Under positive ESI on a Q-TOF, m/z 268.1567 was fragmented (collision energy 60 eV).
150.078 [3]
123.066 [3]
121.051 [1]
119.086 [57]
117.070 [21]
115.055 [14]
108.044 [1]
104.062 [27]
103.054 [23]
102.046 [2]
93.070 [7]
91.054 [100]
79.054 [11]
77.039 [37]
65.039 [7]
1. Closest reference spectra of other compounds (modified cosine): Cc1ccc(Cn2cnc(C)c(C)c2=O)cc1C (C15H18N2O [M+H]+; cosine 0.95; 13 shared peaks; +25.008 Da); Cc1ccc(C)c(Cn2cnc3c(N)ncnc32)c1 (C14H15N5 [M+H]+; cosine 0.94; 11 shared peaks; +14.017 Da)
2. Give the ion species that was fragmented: [M+H]+
3. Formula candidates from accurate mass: C12H26FNS2 (+1.3 ppm), C15H17N5 (+3.8 ppm), C7H21N7O2S (+6.3 ppm), C11H23ClFN3O (-7.3 ppm), C12H21N5S (-8.8 ppm); 14 CHNOPSFCl formulas within 10 ppm
4. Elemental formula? C15H17N5
5. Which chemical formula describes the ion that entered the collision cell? C15H18N5+
6. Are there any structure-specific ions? 91.054 = benzyl/tropylium; 77.039 = phenyl
7. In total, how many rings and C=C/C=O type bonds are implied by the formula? 10
8. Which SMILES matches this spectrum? c1c(C)ccc(C)c1CN(C)c1ncnc2[nH]ncc12
